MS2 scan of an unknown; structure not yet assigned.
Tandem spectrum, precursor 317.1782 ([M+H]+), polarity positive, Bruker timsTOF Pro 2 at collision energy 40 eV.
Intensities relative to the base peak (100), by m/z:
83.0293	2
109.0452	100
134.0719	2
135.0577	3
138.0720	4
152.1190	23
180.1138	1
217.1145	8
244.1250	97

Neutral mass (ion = [M+H]+): 317.1782 - 1.0073 = 316.1709 Da.
Taking C17H21FN4O from the 24 candidates at 10 ppm (+3.1 ppm error, RDBE 9).
Interpreting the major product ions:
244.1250 C14H15FN3+, loss of C3H7NO
217.1145 C13H14FN2+, loss of C4H8N2O
138.0720 C8H9FN+, loss of C9H13N3O
135.0577 C7H7N2O+, loss of C10H15FN2
109.0452 C7H6F+, loss of C10H16N4O; fluorobenzyl
Compound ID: 5-[(3-fluorophenyl)methyl]-N,N,1-trimethyl-1H,4H,5H,6H,7H-pyrazolo[4,3-c]pyridine-4-carboxamide; molecular formula C17H21FN4O; SMILES CN(C)C(=O)C1c2cnn(C)c2CCN1Cc1cccc(F)c1
